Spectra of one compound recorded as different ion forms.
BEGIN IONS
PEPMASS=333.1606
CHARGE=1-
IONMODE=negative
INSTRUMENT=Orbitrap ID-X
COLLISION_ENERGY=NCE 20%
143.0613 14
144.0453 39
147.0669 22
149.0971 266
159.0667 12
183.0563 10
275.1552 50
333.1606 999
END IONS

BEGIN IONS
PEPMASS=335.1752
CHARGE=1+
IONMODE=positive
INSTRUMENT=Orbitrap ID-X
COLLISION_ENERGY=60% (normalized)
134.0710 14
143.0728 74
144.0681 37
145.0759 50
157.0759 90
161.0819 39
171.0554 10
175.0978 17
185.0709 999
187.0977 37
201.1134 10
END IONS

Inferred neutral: 334.1679 from 333.1606 as [M-H]-; 334.1679 from 335.1752 as [M+H]+
Which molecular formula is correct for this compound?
C21H22N2O2
What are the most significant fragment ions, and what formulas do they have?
from the [M-H]- precursor, 275.1552 C19H19N2-; 149.0971 C10H13O-; 144.0453 C9H6NO-
Give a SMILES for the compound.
CC(C)c1ccc(C)cc1OCC(=O)Nc1cccc2ncccc12
